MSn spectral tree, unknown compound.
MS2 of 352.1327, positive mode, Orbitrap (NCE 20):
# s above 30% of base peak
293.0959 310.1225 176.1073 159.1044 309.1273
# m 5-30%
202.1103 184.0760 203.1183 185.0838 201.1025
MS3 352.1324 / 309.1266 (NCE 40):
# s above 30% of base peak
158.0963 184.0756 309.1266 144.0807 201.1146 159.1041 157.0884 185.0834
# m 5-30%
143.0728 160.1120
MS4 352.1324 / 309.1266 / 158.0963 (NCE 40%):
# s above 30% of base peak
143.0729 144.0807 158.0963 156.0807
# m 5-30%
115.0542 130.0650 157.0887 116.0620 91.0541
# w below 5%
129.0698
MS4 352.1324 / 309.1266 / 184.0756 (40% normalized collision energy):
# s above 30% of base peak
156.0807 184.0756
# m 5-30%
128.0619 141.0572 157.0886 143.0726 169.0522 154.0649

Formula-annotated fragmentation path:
C16H22N3O4S+, minus CHNO gives C15H21N2O3S+, minus C4H9NO3S gives C11H12N+
C16H22N3O4S+, minus CHNO gives C15H21N2O3S+, minus C3H11NO2S gives C12H10NO+
Adduct: [M+H]+
Formula: C16H21N3O4S
Smiles: O=C(C)Nc1onc(CC)c1-c1ccc(C)c(S(=O)(=O)NCC)c1
Name: N-{3-ETHYL-4-[3-(ETHYLSULFAMOYL)-4-METHYLPHENYL]-1,2-OXAZOL-5-YL}ACETAMIDE
